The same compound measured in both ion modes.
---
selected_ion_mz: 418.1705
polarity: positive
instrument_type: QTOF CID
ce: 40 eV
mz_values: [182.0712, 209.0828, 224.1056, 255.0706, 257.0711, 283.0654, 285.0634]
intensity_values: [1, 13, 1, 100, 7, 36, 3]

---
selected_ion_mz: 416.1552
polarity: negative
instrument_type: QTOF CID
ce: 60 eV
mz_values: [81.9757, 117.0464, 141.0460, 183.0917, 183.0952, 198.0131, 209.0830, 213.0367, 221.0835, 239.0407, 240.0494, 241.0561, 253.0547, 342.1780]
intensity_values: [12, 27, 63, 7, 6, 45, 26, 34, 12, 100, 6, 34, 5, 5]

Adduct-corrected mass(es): 417.1632 from 418.1705 as [M+H]+; 417.1625 from 416.1552 as [M-H]-.
Proposed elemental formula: C23H23N5OS. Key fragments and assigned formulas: from the [M+H]+ precursor, 283.0654 C14H11N4OS+, 255.0706 C13H11N4S+, 209.0828 C12H9N4+. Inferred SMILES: C(=O)(CSc1nc(C)nc2c1cnn2-c1ccccc1)Nc1c(C)cc(C)cc1C.
